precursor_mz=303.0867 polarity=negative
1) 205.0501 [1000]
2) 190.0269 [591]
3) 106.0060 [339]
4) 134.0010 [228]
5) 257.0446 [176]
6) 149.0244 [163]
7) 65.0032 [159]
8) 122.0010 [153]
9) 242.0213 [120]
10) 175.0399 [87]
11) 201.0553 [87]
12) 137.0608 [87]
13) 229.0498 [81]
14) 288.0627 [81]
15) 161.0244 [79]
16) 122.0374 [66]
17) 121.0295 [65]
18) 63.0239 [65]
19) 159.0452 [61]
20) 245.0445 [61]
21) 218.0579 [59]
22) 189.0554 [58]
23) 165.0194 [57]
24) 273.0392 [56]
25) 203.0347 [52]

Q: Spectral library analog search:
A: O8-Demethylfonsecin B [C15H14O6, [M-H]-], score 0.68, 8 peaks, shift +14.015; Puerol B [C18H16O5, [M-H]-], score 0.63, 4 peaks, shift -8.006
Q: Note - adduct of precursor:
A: [M-H]-
Q: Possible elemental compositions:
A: C14H18F2O3S (-1.6 ppm), C17H17FO2S (+2.1 ppm), C16H16O6 (-2.3 ppm), C8H18ClFN4O5 (-3.3 ppm); 27 CHNOPSFCl formulas within 5 ppm
Q: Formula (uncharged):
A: C16H16O6
Q: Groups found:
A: ketone; phenol; methoxy; benzene ring
Q: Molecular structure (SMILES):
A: COC1=CC(=O)CC(C)C12Oc1cc(OC)cc(O)c1C2=O
Q: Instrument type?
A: Orbitrap ID-X
Q: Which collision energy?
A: NCE 60%
